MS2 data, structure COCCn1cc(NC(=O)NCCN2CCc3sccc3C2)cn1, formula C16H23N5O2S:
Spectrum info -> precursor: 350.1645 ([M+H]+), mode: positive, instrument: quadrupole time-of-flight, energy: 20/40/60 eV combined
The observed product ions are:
<peaks>
* 73.0763 / 4
* 99.0557 / 6
* 136.0513 / 6
* 140.0825 / 3
* 142.0983 / 4
* 153.0779 / 3
* 166.0695 / 15
* 168.0776 / 12
* 183.0957 / 48
* 209.0751 / 8
* 211.1199 / 100
* 240.1465 / 11
* 350.1651 / 95
</peaks>
